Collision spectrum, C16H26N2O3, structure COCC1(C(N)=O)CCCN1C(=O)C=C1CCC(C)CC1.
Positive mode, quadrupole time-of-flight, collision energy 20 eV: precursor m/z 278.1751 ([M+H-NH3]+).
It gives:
> 30 %: 137.0966, 114.0917
5–30 %: 250.1803
≤ 5 %: 109.1014
CCS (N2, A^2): 167.2
